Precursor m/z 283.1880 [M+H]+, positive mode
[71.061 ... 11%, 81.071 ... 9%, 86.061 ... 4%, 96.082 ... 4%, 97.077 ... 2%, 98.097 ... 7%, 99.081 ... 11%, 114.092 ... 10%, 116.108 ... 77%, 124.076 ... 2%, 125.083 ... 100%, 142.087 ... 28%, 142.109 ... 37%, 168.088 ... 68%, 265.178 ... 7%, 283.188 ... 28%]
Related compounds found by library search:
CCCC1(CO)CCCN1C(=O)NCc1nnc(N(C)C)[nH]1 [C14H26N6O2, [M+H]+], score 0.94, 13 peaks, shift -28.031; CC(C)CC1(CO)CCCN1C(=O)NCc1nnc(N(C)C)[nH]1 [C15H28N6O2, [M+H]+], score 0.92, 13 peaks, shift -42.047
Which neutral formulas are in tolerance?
C12H22N6O2 (+1.1 ppm), C7H23ClN10 (+4.1 ppm), C11H26N2O6 (+5.8 ppm); 13 CHNOPSFCl formulas within 10 ppm
Top-ranked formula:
C12H22N6O2
What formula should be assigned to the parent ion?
C12H23N6O2+
Annotated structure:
CN(C)c1nnc(CNC(=O)N2CCCC2(C)CO)[nH]1
Instrument:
Bruker timsTOF Pro 2
CE:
stepped 20/40/60 eV
Collision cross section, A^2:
166.3
